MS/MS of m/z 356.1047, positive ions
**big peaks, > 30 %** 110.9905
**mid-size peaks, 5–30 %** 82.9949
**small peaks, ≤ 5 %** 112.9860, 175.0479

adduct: [M+H]+
neutral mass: 355.0966
candidate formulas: C16H16F3N3OS (+2.3 ppm), C10H19Cl2F4N5 (+5.8 ppm), C14H23Cl2NO5 (+5.9 ppm), C16H14ClN7O (+7.3 ppm), C9H21F3N3O4PS (+8.9 ppm); 99 CHNOPSFCl formulas within 10 ppm
formula: C16H16F3N3OS
groups: amide; pyridine; thiophene; trifluoromethyl
name: 1-(thiophene-2-carbonyl)-4-[5-(trifluoromethyl)pyridin-2-yl]-1,4-diazepane
smiles: O=C(c1cccs1)N1CCCN(c2ccc(C(F)(F)F)cn2)CC1
instrument: Bruker timsTOF Pro 2
collision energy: 60 eV
ccs: 170.6
